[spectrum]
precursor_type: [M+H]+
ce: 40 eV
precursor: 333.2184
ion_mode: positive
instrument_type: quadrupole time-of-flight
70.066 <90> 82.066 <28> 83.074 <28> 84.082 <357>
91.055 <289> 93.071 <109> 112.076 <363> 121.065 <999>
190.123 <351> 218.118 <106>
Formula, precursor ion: C19H29N2O3+. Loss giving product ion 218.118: C6H13NO. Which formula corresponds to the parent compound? C19H28N2O3. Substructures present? amide, alcohol, secondary amine, benzene ring, pyrrolidine. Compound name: 2-(2-{[(4-hydroxycyclohexyl)amino]methyl}phenoxy)-1-(pyrrolidin-1-yl)ethan-1-one. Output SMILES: O=C(COc1ccccc1CNC1CCC(O)CC1)N1CCCC1.
